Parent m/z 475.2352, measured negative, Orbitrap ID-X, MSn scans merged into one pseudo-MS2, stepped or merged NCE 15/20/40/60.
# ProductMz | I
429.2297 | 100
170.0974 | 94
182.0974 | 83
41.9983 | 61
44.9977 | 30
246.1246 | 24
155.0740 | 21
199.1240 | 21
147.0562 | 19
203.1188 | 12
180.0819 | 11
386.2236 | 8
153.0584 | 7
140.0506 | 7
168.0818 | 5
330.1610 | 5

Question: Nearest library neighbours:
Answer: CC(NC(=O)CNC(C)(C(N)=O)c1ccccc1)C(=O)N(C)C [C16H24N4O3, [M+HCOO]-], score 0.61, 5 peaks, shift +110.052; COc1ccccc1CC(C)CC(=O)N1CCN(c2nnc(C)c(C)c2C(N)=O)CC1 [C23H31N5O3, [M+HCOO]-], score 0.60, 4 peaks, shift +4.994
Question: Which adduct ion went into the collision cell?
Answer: [M+HCOO]-
Question: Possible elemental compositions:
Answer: C17H32FN8O2P (0.0 ppm), C26H30N4O2 (+0.3 ppm), C16H39N4O5PS (-2.0 ppm), C21H31ClN8 (+2.3 ppm), C24H35N2O3P (-3.6 ppm); 53 CHNOPSFCl formulas within 5 ppm
Question: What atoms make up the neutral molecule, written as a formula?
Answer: C26H30N4O2
Question: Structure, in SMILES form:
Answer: NC(=O)C1CCCN(c2ccc(C(=O)N3CCC(c4cc5ccccc5[nH]4)CC3)cc2)C1
